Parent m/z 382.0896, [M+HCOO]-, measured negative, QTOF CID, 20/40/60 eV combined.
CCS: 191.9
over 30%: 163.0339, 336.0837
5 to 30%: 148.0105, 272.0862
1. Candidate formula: C15H19N3O2S2
2. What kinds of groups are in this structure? amide, thiophene, pyrazole
3. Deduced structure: c1c(C(=O)NCC2(S(C)=O)CCC2)c(-c2cccs2)nn1C
